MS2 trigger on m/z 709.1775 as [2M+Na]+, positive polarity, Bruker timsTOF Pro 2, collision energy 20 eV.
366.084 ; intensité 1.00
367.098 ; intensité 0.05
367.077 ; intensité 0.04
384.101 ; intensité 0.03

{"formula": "C15H13F4N3O2"}
